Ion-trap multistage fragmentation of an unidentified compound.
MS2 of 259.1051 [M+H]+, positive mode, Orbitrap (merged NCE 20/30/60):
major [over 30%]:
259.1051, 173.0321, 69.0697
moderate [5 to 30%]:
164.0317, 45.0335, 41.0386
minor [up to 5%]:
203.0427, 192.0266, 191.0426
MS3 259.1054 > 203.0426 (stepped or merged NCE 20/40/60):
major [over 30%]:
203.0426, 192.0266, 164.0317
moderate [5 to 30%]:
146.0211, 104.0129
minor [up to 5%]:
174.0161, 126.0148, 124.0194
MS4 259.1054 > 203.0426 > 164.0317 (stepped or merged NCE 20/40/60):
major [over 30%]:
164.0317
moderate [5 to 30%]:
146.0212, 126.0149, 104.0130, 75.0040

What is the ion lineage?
C12H14F3N2O+ -(C4H8)-> C8H6F3N2O+ -(C2HN)-> C6H5F3NO+
Q: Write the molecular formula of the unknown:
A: C12H13F3N2O
Q: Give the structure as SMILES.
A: CC(C)C1COC(c2ccc(C(F)(F)F)cn2)=N1
